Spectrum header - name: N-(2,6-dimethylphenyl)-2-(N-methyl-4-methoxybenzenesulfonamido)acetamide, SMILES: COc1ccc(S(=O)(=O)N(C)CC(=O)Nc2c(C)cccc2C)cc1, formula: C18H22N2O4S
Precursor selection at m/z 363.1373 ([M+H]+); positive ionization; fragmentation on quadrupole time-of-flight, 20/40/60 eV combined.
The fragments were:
strong (>30%): 107.0495 [C7H7O+] 171.0114 [C7H7O3S+] 214.0537 [C9H12NO3S+]
medium (5-30%): 77.0392 [C6H5+] 92.0261 [C6H4O+] 123.0445 135.0561 363.1380 [C18H23N2O4S+]
weak (<5%): 79.0546 [C6H7+] 95.0495 [C6H7O+]
